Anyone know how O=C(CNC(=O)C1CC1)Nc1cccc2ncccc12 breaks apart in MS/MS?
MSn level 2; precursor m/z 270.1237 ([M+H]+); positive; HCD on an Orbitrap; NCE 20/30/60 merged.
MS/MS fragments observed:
41.0386|4; 69.0334|30; 98.0600|6; 126.0549|4; 128.0495|4; 130.0652|3; 145.0760|83; 146.0600|3; 156.0683|3; 157.0761|36; 171.0556|8; 185.0711|12; 202.0975|23; 213.1024|4; 224.1183|3; 270.1238|100
